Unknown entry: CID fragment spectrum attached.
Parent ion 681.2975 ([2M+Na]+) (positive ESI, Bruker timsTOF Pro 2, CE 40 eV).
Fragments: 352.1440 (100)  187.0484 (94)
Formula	C18H20FN3O2
Smiles	Cn1ccc(C)c(NC(=O)N2CCc3cccc(F)c3C2C)c1=O
